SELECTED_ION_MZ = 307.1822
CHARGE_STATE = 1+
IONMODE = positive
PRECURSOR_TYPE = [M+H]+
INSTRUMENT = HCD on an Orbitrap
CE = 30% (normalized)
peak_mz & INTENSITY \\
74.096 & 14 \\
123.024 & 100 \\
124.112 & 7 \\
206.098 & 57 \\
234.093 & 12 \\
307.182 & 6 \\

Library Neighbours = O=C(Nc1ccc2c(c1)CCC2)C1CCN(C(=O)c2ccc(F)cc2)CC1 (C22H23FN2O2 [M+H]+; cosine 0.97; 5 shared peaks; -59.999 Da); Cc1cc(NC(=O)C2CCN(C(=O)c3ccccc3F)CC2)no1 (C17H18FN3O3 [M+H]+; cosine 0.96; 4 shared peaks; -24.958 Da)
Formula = C17H23FN2O2
Precursor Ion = C17H24FN2O2+
Fragments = 234.093 C13H13FNO2+, 206.098 C12H13FNO+, 124.112 C8H14N+, 123.024 C7H4FO+, 74.096 C4H12N+
Smiles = CCCCNC(=O)C1CCN(C(=O)c2ccccc2F)CC1
